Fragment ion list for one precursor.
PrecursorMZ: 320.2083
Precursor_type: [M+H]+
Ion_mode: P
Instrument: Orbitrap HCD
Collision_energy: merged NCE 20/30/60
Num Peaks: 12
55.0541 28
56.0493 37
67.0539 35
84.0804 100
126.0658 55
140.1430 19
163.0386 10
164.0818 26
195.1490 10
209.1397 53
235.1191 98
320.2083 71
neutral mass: 319.2008
precursor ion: C16H26N5O2+
fragments: 235.1191 C11H15N4O2+, 126.0658 C5H8N3O+, 84.0804 C5H10N+
diagnostic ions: 84.0804 = tetrahydropyridinium (piperidine type)
formula: C16H25N5O2
rdbe: 7
groups: methoxy; aniline nitrogen; urea; piperidine
name: N-CYCLOPENTYL-4-[(3-METHOXYPYRAZIN-2-YL)AMINO]PIPERIDINE-1-CARBOXAMIDE
smiles: COc1nccnc1NC1CCN(C(=O)NC2CCCC2)CC1
